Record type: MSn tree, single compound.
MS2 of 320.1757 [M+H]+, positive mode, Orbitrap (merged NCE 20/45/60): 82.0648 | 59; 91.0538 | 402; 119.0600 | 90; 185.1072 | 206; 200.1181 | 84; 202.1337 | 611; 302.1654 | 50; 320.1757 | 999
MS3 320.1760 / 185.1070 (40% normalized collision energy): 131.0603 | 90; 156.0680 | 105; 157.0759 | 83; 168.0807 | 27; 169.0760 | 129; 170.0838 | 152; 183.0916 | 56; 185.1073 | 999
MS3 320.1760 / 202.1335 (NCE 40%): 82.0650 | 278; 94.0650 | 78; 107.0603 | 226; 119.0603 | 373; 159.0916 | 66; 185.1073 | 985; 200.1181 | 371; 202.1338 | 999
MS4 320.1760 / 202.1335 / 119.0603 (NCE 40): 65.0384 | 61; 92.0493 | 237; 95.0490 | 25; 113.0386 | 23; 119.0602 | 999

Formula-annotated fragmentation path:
C20H22N3O+, minus C8H9NO gives C12H13N2+
C20H22N3O+, minus C8H6O gives C12H16N3+, minus C5H9N gives C7H7N2+
- Anyone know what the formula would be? C20H21N3O
- SMILES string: O=C(Cc1ccccc1)N1CCC(c2nc3ccccc3[nH]2)CC1
